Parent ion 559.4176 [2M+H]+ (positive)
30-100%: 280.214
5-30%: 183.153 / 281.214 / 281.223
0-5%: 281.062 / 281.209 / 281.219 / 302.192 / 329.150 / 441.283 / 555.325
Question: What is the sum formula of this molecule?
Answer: C14H25N5O
Question: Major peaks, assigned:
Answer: 280.214 C14H26N5O+
Question: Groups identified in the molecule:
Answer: urea
Question: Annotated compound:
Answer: N-[2-(3-ethyl-4H-1,2,4-triazol-4-yl)ethyl]-4-methylazepane-1-carboxamide
Question: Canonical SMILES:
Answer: CCc1nncn1CCNC(=O)N1CCCC(C)CC1
Question: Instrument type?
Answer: Bruker timsTOF Pro 2
Question: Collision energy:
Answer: 20 eV
Question: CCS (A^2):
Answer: 240.7
